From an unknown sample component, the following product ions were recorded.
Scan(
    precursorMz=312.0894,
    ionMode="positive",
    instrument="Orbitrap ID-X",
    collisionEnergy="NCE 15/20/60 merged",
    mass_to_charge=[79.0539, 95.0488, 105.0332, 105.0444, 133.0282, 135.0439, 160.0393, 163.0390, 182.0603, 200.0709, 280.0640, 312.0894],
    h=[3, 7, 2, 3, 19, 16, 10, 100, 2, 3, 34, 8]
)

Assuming [M+H]+, what neutral mass results? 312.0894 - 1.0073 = 311.0821 Da.
Taking C14H17NO5S from the 22 candidates at 5 ppm (-2.0 ppm error, RDBE 7).
Interpretation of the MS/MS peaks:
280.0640 C13H14NO4S+, loss of methanol (CH4O)
200.0709 C12H10NO2+, loss of C2H8O3S
163.0390 C9H7O3+, loss of C5H11NO2S
160.0393 C9H6NO2+, loss of C5H12O3S
135.0439 C8H7O2+, loss of C6H11NO3S
133.0282 C8H5O2+, loss of C6H13NO3S
95.0488 C6H7O+, loss of C8H11NO4S
Which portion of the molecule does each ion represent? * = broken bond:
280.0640 *C(=O)c1ccccc1C(=O)N1CCC(S(C)(=O)=O)C1
200.0709 *C(=O)c1ccccc1C(=O)N1CCC(*)C1
163.0390 *C(=O)c1ccccc1C(=O)OC
135.0439 *c1ccccc1C(=O)OC
The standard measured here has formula C14H17NO5S and structure COC(=O)c1ccccc1C(=O)N1CCC(S(C)(=O)=O)C1.
